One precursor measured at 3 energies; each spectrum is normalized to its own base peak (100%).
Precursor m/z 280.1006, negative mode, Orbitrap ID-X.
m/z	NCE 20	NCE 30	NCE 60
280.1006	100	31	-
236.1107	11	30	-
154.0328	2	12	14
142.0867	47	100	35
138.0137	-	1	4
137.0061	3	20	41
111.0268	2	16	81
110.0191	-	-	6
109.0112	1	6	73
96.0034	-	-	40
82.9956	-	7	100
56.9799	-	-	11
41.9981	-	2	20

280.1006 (C14H18NO3S-) dominates at low energy and 82.9956 (C4H3S-) at high energy.
adduct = [M-H]-
fragments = 236.1107 C13H18NOS-; 154.0328 C7H8NOS-; 142.0867 C7H12NO2-; 137.0061 C7H5OS-; 111.0268 C6H7S-; 109.0112 C6H5S-; 96.0034 C5H4S-; 82.9956 C4H3S-
formula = C14H19NO3S
smiles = O=C(O)CC1CCN(C(=O)CCc2ccsc2)CC1
